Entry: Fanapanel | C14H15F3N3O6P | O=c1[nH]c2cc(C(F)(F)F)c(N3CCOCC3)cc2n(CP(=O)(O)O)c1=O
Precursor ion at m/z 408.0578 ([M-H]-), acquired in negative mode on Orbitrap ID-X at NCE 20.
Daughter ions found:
390.0455, 9 "C14H12F3N3O5P-"; 408.0562, 100 "C14H14F3N3O6P-"
